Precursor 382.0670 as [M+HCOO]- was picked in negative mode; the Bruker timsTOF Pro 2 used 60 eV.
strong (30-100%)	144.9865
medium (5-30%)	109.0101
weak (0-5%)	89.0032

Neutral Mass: 337.0693
Formula: C14H15ClF3NO3
Fragments: 144.9865 C6H3ClFO-, 109.0101 C6H2FO-
Smiles: O=C(CCOc1ccc(F)c(Cl)c1)N1CC(F)(F)CC1CO
Name: 3-(3-chloro-4-fluorophenoxy)-1-[4,4-difluoro-2-(hydroxymethyl)pyrrolidin-1-yl]propan-1-one
